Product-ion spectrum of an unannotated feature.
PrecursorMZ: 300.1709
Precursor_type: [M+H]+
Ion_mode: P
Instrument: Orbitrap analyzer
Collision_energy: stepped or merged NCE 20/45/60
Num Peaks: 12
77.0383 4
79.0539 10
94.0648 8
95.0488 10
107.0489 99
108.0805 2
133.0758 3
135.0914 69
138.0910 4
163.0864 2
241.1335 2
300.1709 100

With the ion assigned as [M+H]+, the free molecule has mass 300.1709 - 1.0073 = 299.1636.
Within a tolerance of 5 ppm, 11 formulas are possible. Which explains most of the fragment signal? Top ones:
C17H21N3O2 +0.8 ppm, 100%
C14H22FN3O3 -3.0 ppm, 99%
C12H22ClN7 +3.7 ppm, 47%
C15H26NO3P -4.7 ppm, 64%
Selected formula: C17H21N3O2 (error +0.8 ppm, RDBE 9).
Explained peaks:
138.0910 C8H12NO+, loss of C9H10N2O
135.0914 C8H11N2+, loss of C9H11NO2
107.0489 C7H7O+, loss of C10H15N3O
95.0488 C6H7O+, loss of C11H15N3O
94.0648 C6H8N+, loss of C11H14N2O2
79.0539 C6H7+, loss of C11H15N3O2
77.0383 C6H5+, loss of C11H17N3O2; phenyl
This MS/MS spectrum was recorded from CN(Cc1cccc(O)c1)C(=O)C1CCc2cnn(C)c2C1, which has the formula C17H21N3O2.
